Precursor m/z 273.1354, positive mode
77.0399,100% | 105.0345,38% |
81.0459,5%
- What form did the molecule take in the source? [M+H]+
- Anyone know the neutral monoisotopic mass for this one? 272.1273
- Neutral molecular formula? C14H16N4O2
- Formula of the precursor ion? C14H17N4O2+
- How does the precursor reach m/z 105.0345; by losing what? C7H12N4O
- Signature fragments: 105.0345 = benzoyl, 77.0399 = phenyl
- Can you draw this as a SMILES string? O=C(Cn1cccn1)NCCNC(=O)c1ccccc1
- Instrument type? Bruker timsTOF Pro 2
- CE: 60 eV
- CCS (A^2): 157.2
